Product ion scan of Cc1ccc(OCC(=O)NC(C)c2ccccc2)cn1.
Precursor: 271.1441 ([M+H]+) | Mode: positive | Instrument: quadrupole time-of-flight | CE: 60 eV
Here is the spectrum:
77.040   7.6
79.056   7.0
80.051   4.5
82.066   9.5
91.056   3.5
92.050   3.5
94.030   7.5
103.055   7.2
105.071   22.7
110.061   100.0
115.055   2.0
